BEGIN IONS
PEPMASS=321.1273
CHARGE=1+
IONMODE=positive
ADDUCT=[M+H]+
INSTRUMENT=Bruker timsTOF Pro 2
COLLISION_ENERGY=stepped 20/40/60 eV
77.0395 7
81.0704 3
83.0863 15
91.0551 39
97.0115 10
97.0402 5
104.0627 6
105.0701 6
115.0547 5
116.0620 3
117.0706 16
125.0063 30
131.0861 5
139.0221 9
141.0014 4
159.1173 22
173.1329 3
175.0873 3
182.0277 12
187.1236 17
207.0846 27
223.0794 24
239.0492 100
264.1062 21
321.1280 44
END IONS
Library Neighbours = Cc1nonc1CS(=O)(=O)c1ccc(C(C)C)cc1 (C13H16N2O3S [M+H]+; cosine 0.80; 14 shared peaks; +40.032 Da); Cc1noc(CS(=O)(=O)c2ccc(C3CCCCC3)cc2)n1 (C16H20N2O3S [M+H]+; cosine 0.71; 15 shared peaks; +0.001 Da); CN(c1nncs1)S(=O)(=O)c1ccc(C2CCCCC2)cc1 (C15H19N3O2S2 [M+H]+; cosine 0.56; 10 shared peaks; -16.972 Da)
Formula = C16H20N2O3S
Diagnostic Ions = 91.0551 = benzyl/tropylium; 77.0395 = phenyl
Smiles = c1(C)nonc1CS(=O)(=O)c1ccc(C2CCCCC2)cc1
Name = 3-[(4-cyclohexylbenzenesulfonyl)methyl]-4-methyl-1,2,5-oxadiazole
